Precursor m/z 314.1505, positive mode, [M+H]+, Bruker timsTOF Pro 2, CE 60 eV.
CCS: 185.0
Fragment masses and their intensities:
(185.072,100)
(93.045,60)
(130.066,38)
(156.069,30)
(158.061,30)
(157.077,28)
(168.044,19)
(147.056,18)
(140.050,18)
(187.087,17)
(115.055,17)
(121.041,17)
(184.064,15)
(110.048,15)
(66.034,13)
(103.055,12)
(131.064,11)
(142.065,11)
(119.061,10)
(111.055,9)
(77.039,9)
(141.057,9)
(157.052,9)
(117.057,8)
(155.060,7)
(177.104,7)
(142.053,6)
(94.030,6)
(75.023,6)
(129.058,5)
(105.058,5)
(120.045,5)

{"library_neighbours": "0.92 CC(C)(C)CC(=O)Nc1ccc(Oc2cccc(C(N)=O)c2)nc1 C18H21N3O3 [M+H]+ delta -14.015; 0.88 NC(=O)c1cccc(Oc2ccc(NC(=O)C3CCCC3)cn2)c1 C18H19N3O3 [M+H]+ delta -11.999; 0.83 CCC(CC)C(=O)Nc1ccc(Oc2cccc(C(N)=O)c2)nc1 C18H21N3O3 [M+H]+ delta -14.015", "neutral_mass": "313.1426", "formula": "C17H19N3O3", "precursor_ion": "C17H20N3O3+", "fragments": "185.072 C11H9N2O+, 156.069 C10H8N2+, 93.045 C5H5N2+", "smiles": "O=C(Nc1ccc(Oc2cccc(C(N)=O)c2)nc1)C(C)CC"}
